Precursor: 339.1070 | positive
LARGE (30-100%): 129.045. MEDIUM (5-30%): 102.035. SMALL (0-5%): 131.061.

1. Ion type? [M+H]+
2. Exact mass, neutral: 338.0991
3. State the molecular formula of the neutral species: C15H13F3N4O2
4. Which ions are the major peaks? 129.045 C8H5N2+, 102.035 C4H5FNO+
5. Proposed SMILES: NC(=O)C1CN(C(=O)c2cnc3ccccc3n2)CC1C(F)(F)F
6. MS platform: Bruker timsTOF Pro 2
7. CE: 40 eV
8. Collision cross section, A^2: 166.6
